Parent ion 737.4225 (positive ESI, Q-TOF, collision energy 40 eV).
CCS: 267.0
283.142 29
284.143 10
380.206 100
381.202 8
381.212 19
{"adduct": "[2M+Na]+", "formula": "C19H27N5O2", "fragments": "380.206 C19H27N5NaO2+, 283.142 C15H20N2NaO2+", "smiles": "CN(Cc1ccccc1)C(=O)CN1CCCC(O)(Cc2nncn2C)C1"}
